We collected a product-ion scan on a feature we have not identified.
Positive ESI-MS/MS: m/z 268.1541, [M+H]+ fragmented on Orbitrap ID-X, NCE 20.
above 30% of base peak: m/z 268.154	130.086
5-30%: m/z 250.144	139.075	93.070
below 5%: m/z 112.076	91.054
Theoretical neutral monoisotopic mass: 267.1471
Parent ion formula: C14H22NO4+
Formula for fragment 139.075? C8H11O2+
Formula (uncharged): C14H21NO4
Degrees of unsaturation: 5
Best-matching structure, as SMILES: O=C(O)C1CCCN(C(=O)C2CC23CCOCC3)C1
